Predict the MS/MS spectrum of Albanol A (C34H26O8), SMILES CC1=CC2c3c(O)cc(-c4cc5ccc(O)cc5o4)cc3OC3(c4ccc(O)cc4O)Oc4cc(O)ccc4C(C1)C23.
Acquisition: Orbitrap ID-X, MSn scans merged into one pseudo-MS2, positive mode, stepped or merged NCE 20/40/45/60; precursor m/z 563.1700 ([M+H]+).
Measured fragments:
m/z | 55.0178 | 67.0541 | 95.0490 | 123.0439 | 211.0754 | 255.0652 | 441.1332 | 563.1704
Rel. Int. | 162 | 285 | 168 | 999 | 155 | 265 | 199 | 245
ann | - | C5H7+ | C6H7O+ | C7H7O2+ | C14H11O2+ | C15H11O4+ | C27H21O6+ | C34H27O8+
